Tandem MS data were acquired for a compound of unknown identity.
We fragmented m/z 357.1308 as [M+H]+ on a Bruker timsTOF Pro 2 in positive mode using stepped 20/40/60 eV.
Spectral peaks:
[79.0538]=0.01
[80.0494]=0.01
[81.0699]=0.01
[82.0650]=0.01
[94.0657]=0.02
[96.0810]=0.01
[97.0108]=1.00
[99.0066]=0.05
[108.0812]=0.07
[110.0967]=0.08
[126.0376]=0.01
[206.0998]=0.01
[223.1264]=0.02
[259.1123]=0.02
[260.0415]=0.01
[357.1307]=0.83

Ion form [M+H]+; neutral M computed as 357.1308 - 1.0073 = 356.1235.
Candidate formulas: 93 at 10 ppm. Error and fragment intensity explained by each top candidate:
C14H18F2N6OS +1.2 ppm, 100%
C16H24N2O3S2 +1.9 ppm, 100%
C13H20ClF3N4O2 +2.3 ppm, 100%
Candidate C16H24N2O3S2 preferred (+1.9 ppm, RDBE 6); candidates such as C14H18F2N6OS achieve the same coverage only with more heteroatom kinds.
Subformula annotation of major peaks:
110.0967 C7H12N+, loss of C9H13NO3S2
108.0812 C7H10N+, loss of C9H15NO3S2
97.0108 C5H5S+, loss of C11H20N2O3S
Fragment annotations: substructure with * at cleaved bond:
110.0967 *C1CC12CCNCC2
108.0812 *C1CC12CCNCC2
97.0108 *Cc1ccsc1
The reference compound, CCS(=O)(=O)CC(=O)N(Cc1ccsc1)C1CC12CCNCC2, has the formula C16H24N2O3S2.
